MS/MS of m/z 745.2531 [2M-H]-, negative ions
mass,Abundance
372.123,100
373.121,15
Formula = C15H23N3O6S
Rdbe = 6
Instrument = Bruker timsTOF Pro 2
Collision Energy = 20 eV
Ccs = 252.9
